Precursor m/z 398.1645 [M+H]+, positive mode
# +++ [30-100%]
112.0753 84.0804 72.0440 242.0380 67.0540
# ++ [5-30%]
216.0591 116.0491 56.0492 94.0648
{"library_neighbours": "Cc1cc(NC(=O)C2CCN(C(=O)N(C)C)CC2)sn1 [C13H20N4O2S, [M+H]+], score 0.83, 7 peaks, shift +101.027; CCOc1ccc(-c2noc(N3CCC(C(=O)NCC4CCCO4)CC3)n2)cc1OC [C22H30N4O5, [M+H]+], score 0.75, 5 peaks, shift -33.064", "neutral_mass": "397.1572", "candidate_formulas": "C20H23N5O2S (-0.1 ppm), C11H23F4N5O6 (-3.1 ppm), C15H23F4N5OS (+3.2 ppm); 53 CHNOPSFCl formulas within 5 ppm", "formula": "C20H23N5O2S", "smiles": "CN(C)C(=O)N1CCC(C(=O)Nc2ncc(Cc3ccc(C#N)cc3)s2)CC1", "instrument": "Orbitrap ID-X", "collision_energy": "NCE 60"}
